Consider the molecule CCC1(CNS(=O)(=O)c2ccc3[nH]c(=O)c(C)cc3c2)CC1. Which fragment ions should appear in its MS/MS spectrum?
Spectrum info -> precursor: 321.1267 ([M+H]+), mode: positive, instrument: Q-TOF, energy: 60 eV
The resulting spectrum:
114.0468: 28; 115.0545: 20; 130.0653: 14 "C9H8N+"; 140.0499: 77 "C10H6N+"; 141.0577: 100; 142.0651: 47 "C10H8N+"; 159.0683: 98 "C10H9NO+"; 221.0381: 9 "C10H9N2O2S+"
CCS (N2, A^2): 183.9
